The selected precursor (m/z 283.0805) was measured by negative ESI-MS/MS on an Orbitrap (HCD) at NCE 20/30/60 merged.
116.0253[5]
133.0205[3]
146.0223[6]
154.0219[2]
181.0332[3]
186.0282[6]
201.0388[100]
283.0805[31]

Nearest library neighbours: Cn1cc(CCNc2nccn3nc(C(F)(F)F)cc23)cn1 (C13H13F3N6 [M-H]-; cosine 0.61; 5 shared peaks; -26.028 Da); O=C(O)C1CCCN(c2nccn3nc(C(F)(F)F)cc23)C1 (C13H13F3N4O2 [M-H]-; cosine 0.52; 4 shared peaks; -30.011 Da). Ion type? [M-H]-. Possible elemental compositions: C14H17FO3S (-1.6 ppm), C12H11F3N4O (-2.5 ppm), C8H17ClN4O5 (-3.4 ppm), C7H14F2N6O2S (+3.8 ppm); 17 CHNOPSFCl formulas within 5 ppm. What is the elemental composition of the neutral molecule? C12H11F3N4O. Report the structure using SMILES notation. CC1CC1C(=O)Nc1n[nH]c2nc(C(F)(F)F)ccc12.
